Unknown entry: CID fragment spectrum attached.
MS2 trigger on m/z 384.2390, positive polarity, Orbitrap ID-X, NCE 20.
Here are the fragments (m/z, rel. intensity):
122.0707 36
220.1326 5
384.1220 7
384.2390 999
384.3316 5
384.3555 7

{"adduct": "[M+H]+", "formula": "C21H29N5O2", "smiles": "O=C1C2C3CCC(C3)C2C(=O)N1CCCCN1CCN(c2ncccn2)CC1", "name": "Tandospirone"}
